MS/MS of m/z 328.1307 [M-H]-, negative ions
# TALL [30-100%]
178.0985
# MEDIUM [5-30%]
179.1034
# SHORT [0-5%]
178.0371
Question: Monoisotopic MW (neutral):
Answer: 329.1376
Question: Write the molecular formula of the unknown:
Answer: C17H19N3O4
Question: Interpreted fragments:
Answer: 178.0985 C9H12N3O-
Question: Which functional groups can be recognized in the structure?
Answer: carboxylic acid, amide, benzene ring, pyrazole
Question: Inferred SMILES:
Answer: CCn1cc(C(=O)N2CCOc3ccccc3C2C(=O)O)c(C)n1
Question: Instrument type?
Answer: Bruker timsTOF Pro 2
Question: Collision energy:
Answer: 20 eV
Question: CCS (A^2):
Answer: 236.2
